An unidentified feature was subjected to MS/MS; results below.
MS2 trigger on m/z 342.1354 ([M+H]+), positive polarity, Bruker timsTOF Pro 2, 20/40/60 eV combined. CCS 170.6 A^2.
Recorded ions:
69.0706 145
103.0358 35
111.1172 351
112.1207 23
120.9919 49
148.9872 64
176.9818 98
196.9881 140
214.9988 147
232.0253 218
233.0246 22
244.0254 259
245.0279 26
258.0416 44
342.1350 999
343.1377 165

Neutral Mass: 341.1272
Precursor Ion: C14H23F3NO3S+
Fragments: 244.0254 C7H9F3NO3S+, 232.0253 C6H9F3NO3S+, 111.1172 C8H15+
Formula: C14H22F3NO3S
Rdbe: 3
Groups: amide; sulfone; trifluoromethyl
Smiles: CC1(C)C(CNC(=O)C2CS(=O)(=O)CC2C(F)(F)F)C1(C)C
